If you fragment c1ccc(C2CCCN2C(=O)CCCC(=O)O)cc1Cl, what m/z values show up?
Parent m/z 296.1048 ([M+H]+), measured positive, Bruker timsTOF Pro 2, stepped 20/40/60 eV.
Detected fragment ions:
86.0606	131
89.0391	24
98.0604	92
114.0554	173
115.0549	198
125.0156	378
126.0554	119
127.0548	75
128.0623	180
129.0702	554
130.0778	660
165.0468	699
182.0733	30
250.0997	165
278.0944	999
296.1051	87
Ion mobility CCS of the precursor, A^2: 167.1
